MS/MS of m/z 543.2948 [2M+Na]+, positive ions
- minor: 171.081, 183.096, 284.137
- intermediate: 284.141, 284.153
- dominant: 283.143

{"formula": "C15H20N2O2", "groups": "amide; alcohol; benzene ring; indole", "smiles": "c1c[nH]c2cccc(CN(C)C(=O)C(O)C(C)C)c12", "name": "(2S)-2-hydroxy-N-[(1H-indol-4-yl)methyl]-N,3-dimethylbutanamide", "instrument": "Bruker timsTOF Pro 2", "collision_energy": "40 eV", "ccs": "235.3"}
